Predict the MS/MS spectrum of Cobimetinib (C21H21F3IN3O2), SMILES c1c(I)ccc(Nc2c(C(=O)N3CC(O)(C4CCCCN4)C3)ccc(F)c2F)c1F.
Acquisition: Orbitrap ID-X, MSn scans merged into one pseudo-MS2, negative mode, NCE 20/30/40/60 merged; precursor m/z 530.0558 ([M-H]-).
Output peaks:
384.9639 | 10
293.1095 | 14
273.1033 | 4
235.9368 | 8
182.0415 | 4
181.0337 | 2
167.0181 | 6
126.9046 | 100
